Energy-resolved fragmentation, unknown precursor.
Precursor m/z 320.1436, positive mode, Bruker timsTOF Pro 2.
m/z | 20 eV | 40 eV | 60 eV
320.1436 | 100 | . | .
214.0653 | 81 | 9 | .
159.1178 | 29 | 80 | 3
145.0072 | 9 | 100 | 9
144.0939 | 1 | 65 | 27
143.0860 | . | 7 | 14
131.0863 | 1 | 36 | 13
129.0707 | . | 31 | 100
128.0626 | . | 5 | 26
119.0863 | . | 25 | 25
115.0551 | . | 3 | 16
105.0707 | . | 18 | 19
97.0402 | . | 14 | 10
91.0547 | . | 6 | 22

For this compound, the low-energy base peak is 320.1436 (C16H22N3O2S+) and the high-energy base peak is 129.0707 (C10H9+).
ADDUCT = [M+H]+
FRAGMENTS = 159.1178 C12H15+, 145.0072 C4H5N2O2S+, 144.0939 C11H12+, 143.0860 C11H11+, 131.0863 C10H11+, 129.0707 C10H9+, 128.0626 C10H8+, 119.0863 C9H11+
FORMULA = C16H21N3O2S
SMILES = Cc1cccc(C2CCCN2S(=O)(=O)c2ccnn2C)c1C
